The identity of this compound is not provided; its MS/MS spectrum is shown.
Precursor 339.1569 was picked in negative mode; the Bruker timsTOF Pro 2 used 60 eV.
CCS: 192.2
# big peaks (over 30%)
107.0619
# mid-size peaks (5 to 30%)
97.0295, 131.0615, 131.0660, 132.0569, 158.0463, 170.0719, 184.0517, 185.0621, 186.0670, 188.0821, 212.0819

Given [M-H]-, one obtains M = 339.1569 + 1.0073 = 340.1642 Da.
Of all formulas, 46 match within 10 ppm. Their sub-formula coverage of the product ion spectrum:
C12H21ClN10 +0.8 ppm, 90%
C17H20N6O2 -1.8 ppm, 97%
C14H21FN6O3 -5.1 ppm, 88%
C15H19F3N6 +5.4 ppm, 90%
Top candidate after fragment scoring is C17H20N6O2 at -1.8 ppm with RDBE 11.
Fragment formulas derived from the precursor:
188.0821 C10H10N3O-, loss of C7H9N3O
186.0670 C10H8N3O-, loss of C7H11N3O
184.0517 C10H6N3O-, loss of C7H13N3O
132.0569 C7H6N3-, loss of C10H13N3O2
131.0615 C8H7N2-, loss of C9H12N4O2
This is 5-[1-({7-methyl-4-oxo-4H-pyrido[1,2-a]pyrimidin-2-yl}methyl)piperidin-2-yl]-2,3-dihydro-1H-1,2,4-triazol-3-one (C17H20N6O2): c1(=O)cc(CN2CCCCC2c2nc(=O)[nH][nH]2)nc2ccc(C)cn12
